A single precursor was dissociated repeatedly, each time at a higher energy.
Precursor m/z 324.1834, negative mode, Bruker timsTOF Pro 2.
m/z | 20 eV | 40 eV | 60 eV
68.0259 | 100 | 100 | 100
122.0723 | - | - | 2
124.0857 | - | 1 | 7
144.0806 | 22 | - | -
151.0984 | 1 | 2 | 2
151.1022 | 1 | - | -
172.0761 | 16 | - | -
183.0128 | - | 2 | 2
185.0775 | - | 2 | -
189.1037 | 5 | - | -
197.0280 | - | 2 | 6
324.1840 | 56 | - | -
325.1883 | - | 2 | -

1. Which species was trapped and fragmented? [M-H]-
2. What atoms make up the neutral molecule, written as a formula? C18H23N5O
3. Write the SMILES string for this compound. O=C(NCc1ccc(C2CC2)cc1)N1CCCC(n2cncn2)C1
